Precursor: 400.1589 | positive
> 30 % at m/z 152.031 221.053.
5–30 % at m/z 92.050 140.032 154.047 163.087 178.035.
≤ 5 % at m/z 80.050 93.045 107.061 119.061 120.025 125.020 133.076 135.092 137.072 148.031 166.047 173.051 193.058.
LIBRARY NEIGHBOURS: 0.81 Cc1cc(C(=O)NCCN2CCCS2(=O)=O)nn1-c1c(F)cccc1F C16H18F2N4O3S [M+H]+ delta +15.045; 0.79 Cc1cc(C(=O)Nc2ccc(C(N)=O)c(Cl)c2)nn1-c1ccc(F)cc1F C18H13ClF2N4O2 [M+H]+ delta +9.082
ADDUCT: [M+H]+
FORMULA: C20H19F2N5O2
SMILES: c1(NC(=O)c2cc(C)n(-c3c(F)cccc3F)n2)ccc(N2CCOCC2)cn1
INSTRUMENT: Bruker timsTOF Pro 2
COLLISION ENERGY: 60 eV
CCS: 200.6
